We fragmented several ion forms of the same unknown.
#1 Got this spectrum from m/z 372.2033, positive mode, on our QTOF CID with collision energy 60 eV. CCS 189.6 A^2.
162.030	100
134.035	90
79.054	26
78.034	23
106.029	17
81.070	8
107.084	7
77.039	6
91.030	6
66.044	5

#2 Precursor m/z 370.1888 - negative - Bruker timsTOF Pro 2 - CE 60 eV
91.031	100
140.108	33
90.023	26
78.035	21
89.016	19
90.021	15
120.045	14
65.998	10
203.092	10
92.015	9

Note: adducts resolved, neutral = 371.1960 from 372.2033 as [M+H]+, 371.1961 from 370.1888 as [M-H]-.
{"formula": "C19H25N5O3", "fragments": "from the [M-H]- precursor, 203.092 C10H11N4O-; 140.108 C8H14NO-; 120.045 C7H6NO-; 91.031 C5H3N2-; 78.035 C5H4N-", "smiles": "O=C(CCC1CCCC1)N1CCN(C(=O)c2ccc3n[nH]c(=O)n3c2)CC1", "name": "6-[4-(3-cyclopentylpropanoyl)piperazine-1-carbonyl]-2H,3H-[1,2,4]triazolo[4,3-a]pyridin-3-one"}
